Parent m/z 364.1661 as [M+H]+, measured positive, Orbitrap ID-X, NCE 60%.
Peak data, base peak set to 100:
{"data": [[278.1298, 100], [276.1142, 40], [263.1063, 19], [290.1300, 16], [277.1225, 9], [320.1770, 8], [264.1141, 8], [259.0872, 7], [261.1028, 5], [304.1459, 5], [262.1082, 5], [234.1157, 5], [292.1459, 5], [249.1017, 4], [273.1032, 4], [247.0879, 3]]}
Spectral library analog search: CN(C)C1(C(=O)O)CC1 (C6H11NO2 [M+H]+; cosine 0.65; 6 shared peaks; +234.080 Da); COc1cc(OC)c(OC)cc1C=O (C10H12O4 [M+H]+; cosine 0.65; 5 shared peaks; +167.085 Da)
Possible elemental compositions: C21H21N3O3 (+1.5 ppm), C11H28ClFN5O3P (-3.9 ppm), C12H28Cl2FN5O2 (-4.4 ppm); 35 CHNOPSFCl formulas within 5 ppm
Write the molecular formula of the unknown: C21H21N3O3
MS2 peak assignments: 320.1770 C20H22N3O+, 290.1300 C18H16N3O+, 278.1298 C17H16N3O+, 276.1142 C17H14N3O+, 264.1141 C16H14N3O+
Loss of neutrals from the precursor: CO2 (carbon dioxide) to 320.1770
Which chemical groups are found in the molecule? carboxylic acid; benzene ring; pyridine
Which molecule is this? Ozenoxacin
Elucidated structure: Cc1cc(-c2ccc3c(=O)c(C(=O)O)cn(C4CC4)c3c2C)cnc1NC
